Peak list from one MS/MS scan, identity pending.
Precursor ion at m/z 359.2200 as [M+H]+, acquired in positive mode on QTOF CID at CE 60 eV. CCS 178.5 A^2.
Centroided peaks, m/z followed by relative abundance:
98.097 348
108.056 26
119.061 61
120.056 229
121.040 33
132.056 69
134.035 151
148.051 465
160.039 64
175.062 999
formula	C18H26N6O2
name	1'-methyl-4-[4-(morpholin-4-yl)azepane-1-carbonyl]-1H,1'H-3,4'-bipyrazole
smiles	Cn1cc(-c2n[nH]cc2C(=O)N2CCCC(N3CCOCC3)CC2)cn1
